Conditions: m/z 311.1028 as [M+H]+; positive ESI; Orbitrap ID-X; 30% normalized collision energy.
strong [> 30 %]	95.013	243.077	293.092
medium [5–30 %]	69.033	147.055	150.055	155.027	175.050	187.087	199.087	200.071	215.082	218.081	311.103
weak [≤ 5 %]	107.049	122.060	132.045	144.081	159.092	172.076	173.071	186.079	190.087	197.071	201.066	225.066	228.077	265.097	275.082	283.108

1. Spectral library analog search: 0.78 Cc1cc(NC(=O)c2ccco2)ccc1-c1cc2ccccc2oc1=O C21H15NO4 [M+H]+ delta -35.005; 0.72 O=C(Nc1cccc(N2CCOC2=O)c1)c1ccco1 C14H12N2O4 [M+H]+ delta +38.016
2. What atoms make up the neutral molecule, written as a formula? C17H14N2O4
3. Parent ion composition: C17H15N2O4+
4. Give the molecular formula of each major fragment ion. 293.092 C17H13N2O3+; 243.077 C13H11N2O3+; 95.013 C5H3O2+
5. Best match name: N-[5-(2-furoylamino)-2-methylphenyl]-2-furamide
6. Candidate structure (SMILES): Cc1ccc(NC(=O)c2ccco2)cc1NC(=O)c1ccco1
